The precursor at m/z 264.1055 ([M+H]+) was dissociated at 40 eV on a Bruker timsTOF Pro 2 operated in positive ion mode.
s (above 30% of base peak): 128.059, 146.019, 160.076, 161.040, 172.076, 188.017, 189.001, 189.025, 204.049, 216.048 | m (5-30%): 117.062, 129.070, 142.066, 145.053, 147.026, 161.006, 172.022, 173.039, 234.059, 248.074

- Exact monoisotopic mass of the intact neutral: 263.0980
- Which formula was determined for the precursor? C14H18NO2S+
- MS2 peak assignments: 189.025 C10H7NOS+; 189.001 C10H5O2S+; 188.017 C10H6NOS+
- m/z 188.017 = C10H6NOS+
- Which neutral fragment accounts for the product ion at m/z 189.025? C4H11O
- Elemental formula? C14H17NO2S
- Unsaturation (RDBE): 7
- What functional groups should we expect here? alcohol; methoxy; benzene ring
- Report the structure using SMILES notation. COc1nsc(CO)c1-c1cccc(C(C)C)c1
